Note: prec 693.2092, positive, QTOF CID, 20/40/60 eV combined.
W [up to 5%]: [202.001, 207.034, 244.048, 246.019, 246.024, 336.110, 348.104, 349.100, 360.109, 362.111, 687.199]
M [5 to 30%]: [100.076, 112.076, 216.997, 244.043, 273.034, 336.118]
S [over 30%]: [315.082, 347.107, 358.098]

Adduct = [2M+H]+
Formula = C14H19FN2O5S
Fragments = 347.107 C14H20FN2O5S+, 273.034 C10H10FN2O4S+, 216.997 C8H6FO4S+
Groups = ester, amide, methoxy, sulfonamide, benzene ring, aryl fluoride
Smiles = COC(=O)c1ccc(F)cc1S(=O)(=O)N(C)CC(=O)NC(C)C
Name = methyl 4-fluoro-2-[methyl({[(propan-2-yl)carbamoyl]methyl})sulfamoyl]benzoate
